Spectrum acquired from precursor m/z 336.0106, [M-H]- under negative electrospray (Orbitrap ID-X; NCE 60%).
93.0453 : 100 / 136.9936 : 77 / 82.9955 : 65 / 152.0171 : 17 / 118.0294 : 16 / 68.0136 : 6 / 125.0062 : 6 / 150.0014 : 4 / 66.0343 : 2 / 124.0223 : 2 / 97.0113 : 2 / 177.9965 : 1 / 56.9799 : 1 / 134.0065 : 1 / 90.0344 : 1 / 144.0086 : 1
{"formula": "C13H11N3O4S2", "fragments": "152.0171 C7H6NOS-, 136.9936 C6H3NOS-, 93.0453 C5H5N2-, 82.9955 C4H3S-, 68.0136 C3H2NO-", "class": "Organic acids and derivatives > Carboxylic acids and derivatives > Amino acids, peptides, and analogues", "name": "tenoxicam", "smiles": "c1(NC(=O)C2=C(O)c3sccc3S(=O)(=O)N2C)ccccn1"}
